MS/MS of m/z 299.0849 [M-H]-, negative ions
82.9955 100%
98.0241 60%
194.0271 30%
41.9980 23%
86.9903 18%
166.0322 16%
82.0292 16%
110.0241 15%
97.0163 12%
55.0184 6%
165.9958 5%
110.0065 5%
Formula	C16H16N2O2S
Fragments	194.0271 C9H8NO2S-, 166.0322 C8H8NOS-, 110.0241 C5H4NO2-, 98.0241 C4H4NO2-, 97.0163 C4H3NO2-, 82.9955 C4H3S-, 82.0292 C4H4NO-, 41.9980 CNO-
Smiles	c1csc(CNC(=O)C2CC(=O)N(c3ccccc3)C2)c1
Instrument	Orbitrap ID-X
Collision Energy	NCE 60
